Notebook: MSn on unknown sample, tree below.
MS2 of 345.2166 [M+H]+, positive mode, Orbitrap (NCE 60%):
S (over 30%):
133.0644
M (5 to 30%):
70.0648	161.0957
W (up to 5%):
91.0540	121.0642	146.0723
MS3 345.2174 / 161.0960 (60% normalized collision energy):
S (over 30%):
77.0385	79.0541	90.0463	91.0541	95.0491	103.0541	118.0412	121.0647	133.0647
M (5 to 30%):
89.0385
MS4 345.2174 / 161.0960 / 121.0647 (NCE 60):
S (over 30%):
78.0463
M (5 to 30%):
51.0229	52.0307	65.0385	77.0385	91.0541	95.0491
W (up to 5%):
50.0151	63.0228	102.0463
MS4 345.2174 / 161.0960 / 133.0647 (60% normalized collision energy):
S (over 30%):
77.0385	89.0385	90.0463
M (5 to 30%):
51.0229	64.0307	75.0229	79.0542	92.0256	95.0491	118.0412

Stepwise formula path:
C20H29N2O3+, minus C9H16N2O2 gives C11H13O+, minus C3H4 gives C8H9O+
C20H29N2O3+, minus C9H16N2O2 gives C11H13O+, minus C2H4 gives C9H9O+
Composition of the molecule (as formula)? C20H28N2O3
Annotation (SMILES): O=C(C)N(C)C1CCN(C(=O)C2(c3ccc(OC)cc3)CCC2)CC1
